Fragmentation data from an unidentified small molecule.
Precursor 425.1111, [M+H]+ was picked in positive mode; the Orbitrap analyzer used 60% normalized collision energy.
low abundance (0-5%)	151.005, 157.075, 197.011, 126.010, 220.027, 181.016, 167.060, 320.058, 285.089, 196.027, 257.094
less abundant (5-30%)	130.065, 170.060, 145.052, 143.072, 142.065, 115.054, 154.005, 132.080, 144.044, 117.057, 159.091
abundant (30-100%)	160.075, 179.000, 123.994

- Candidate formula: C20H17ClN6O3
- Assigned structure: Clc1ccc(C(=O)NC(Cc2c[nH]c3ccccc23)C(=O)OC)c(-n2cnnn2)c1
